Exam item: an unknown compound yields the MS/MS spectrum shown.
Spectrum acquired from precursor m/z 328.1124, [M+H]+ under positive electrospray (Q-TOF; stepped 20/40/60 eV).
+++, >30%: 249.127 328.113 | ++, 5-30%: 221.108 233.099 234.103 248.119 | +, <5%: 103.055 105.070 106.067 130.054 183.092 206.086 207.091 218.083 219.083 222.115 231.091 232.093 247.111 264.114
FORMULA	C17H17N3O2S
SMILES	Cc1cc(C)cc(Nc2ncnc3ccc(S(C)(=O)=O)cc23)c1
